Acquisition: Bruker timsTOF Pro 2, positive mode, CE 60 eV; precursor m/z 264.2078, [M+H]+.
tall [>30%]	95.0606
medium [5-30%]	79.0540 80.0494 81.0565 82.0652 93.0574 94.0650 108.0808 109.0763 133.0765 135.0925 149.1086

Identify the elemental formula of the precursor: C15H26N3O+. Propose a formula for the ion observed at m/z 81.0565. C5H7N+. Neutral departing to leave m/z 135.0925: C7H15NO. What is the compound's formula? C15H25N3O. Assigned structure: Cc1cc(C2CCCN(CC3CCCCO3)C2)n[nH]1. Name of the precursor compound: 3-(5-methyl-1H-pyrazol-3-yl)-1-[(oxan-2-yl)methyl]piperidine.
